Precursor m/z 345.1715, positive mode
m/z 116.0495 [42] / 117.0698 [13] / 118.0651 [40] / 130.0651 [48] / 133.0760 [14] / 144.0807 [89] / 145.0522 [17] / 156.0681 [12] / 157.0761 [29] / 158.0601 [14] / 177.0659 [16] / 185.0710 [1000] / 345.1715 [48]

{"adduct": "[M+H]+", "candidate_formulas": "C10H25FN6O4S (+0.1 ppm), C14H26F2O7 (-1.3 ppm), C21H20N4O (+1.5 ppm), C18H21FN4O2 (-1.8 ppm), C12H27Cl2FN6 (-4.7 ppm); 28 CHNOPSFCl formulas within 5 ppm", "formula": "C21H20N4O", "fragments": "185.0710 C11H9N2O+, 144.0807 C10H10N+, 130.0651 C9H8N+, 118.0651 C8H8N+, 116.0495 C8H6N+", "groups": "amide; benzene ring; indole; pyrazole", "smiles": "Cc1cnn(-c2ccccc2)c1C(=O)NCCc1c[nH]c2ccccc12", "instrument": "Orbitrap ID-X", "collision_energy": "NCE 20/30/60 merged"}
